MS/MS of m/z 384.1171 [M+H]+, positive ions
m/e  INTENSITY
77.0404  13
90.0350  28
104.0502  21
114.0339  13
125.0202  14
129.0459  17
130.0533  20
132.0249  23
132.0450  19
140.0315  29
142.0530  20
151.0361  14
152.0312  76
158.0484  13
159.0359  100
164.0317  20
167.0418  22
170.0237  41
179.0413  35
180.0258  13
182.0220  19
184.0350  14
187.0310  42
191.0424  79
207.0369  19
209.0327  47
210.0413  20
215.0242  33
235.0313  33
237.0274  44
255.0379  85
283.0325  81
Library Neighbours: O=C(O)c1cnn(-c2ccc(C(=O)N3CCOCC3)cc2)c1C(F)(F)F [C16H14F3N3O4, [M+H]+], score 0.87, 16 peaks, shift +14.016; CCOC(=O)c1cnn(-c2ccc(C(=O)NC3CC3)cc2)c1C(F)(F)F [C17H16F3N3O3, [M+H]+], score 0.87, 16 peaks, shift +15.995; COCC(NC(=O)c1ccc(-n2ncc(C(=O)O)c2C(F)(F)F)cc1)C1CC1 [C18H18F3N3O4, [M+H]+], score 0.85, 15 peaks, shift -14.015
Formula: C17H16F3N3O4
Precursor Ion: C17H17F3N3O4+
Smiles: O=C(NC1CCOCC1)c1ccc(-n2ncc(C(=O)O)c2C(F)(F)F)cc1
Instrument: Bruker timsTOF Pro 2
Collision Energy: 60 eV
Ccs: 191.9
